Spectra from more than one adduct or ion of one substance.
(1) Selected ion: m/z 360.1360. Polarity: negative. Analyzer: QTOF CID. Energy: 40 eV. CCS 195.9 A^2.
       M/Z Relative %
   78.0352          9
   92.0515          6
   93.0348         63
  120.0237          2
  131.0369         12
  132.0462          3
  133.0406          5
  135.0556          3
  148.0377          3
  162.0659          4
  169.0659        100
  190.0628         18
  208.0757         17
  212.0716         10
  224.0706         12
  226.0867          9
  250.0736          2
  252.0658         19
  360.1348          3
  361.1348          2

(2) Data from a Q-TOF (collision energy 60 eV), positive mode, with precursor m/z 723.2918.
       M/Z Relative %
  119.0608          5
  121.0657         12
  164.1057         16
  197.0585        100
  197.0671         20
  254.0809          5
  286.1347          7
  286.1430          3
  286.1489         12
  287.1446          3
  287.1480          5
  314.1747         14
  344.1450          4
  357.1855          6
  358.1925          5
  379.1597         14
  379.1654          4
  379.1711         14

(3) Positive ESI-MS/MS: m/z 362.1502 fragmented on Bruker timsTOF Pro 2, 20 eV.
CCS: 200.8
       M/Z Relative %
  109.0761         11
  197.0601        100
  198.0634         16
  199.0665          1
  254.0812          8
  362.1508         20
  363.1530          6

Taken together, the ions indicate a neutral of 361.1433 from 360.1360 as [M-H]-, 361.1423 from 723.2918 as [2M+H]+, 361.1429 from 362.1502 as [M+H]+.
1. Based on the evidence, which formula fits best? C21H19N3O3
2. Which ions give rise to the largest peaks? from the [M-H]- precursor, 252.0658 C15H10NO3-; 208.0757 C14H10NO-; 190.0628 C9H8N3O2-; 169.0659 C12H9O-; 93.0348 C6H5O-
3. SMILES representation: O=C(CNC(=O)c1ccc(Oc2ccccc2)cc1)NCc1ccncc1
